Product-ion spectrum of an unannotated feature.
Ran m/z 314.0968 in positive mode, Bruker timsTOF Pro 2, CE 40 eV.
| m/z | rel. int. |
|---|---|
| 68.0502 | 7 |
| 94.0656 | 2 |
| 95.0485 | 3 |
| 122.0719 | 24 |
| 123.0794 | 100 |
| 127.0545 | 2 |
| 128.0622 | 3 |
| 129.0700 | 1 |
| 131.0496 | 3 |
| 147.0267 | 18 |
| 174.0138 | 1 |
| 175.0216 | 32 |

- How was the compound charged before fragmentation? [M+H]+
- Looking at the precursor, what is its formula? C16H16N3O2S+
- What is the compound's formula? C16H15N3O2S
- Top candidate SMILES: O=S(=O)(Cc1nc(C2CC2)n[nH]1)c1ccc2ccccc2c1
- Which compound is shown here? 3-cyclopropyl-5-[(naphthalene-2-sulfonyl)methyl]-1H-1,2,4-triazole
